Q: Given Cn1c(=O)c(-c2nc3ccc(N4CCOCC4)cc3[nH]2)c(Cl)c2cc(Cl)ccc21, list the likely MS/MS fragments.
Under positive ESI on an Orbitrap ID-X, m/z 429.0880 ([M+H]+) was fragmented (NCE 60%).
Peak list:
tall (above 30% of base peak): [131.060; 343.027; 358.038; 371.045; 383.046; 385.061; 429.088]
medium (5-30%): [177.102; 314.024; 333.053; 356.024]
